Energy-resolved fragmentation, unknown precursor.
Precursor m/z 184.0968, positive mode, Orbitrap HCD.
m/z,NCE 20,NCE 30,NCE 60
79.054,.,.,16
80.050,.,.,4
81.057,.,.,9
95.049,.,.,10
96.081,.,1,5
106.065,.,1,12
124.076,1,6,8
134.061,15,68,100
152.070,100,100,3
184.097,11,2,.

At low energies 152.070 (C8H10NO2+) dominates the spectrum; 134.061 (C8H8NO+) does so at high energies.
Ionized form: [M+H]+. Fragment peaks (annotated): 152.070 C8H10NO2+, 134.061 C8H8NO+, 106.065 C7H8N+. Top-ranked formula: C9H13NO3. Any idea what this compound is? Ginkgotoxin. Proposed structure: COCc1c(CO)cnc(C)c1O.
